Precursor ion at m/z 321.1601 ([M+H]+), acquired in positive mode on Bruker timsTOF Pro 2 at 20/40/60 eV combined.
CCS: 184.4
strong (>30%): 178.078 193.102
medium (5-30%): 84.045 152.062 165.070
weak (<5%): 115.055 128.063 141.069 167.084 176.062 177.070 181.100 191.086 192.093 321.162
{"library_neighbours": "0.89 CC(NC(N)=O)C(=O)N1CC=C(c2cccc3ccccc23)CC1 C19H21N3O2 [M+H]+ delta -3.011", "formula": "C20H20N2O2", "groups": "amide, lactam, benzene ring", "smiles": "C1CC(c2cccc3ccccc23)=CCN1C(=O)C1CCC(=O)N1"}
